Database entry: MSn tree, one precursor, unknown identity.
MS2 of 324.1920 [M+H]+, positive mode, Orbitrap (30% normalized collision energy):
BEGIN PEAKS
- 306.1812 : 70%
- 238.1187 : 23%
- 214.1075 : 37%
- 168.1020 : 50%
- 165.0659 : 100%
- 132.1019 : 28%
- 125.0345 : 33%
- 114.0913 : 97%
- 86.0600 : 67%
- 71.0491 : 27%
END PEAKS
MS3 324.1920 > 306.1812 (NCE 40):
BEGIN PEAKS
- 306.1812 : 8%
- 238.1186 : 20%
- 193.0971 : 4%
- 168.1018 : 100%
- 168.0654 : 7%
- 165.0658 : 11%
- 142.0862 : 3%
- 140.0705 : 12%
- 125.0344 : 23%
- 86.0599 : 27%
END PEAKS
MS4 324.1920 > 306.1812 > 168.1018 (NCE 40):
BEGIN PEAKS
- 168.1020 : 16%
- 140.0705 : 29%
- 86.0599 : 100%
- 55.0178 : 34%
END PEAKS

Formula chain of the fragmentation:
C16H26N3O4+ -(H2O)-> C16H24N3O3+ -(C7H10N2O)-> C9H14NO2+
- What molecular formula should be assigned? C16H25N3O4
- Top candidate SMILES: O=C(CCc1nc(C2CCCC2)no1)N1CCOCC1CCO
